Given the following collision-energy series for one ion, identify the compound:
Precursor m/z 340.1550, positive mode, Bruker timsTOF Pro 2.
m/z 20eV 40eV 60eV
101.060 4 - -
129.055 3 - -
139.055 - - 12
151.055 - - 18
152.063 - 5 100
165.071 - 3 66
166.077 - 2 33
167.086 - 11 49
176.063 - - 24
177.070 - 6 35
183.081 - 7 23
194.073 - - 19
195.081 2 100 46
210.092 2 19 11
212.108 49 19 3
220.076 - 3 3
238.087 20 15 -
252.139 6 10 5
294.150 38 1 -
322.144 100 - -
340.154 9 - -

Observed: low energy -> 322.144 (C20H20NO3+) base peak; high energy -> 152.063 (C12H8+) base peak.
ADDUCT: [M+H]+
FRAGMENTS: 322.144 C20H20NO3+; 294.150 C19H20NO2+; 252.139 C17H18NO+; 238.087 C15H12NO2+; 212.108 C14H14NO+; 210.092 C14H12NO+; 195.081 C14H11O+; 194.073 C14H10O+
FORMULA: C20H21NO4
SMILES: c12cc(-c3cccc(NC(=O)CC(C)(C)C(=O)O)c3)ccc1OCC2
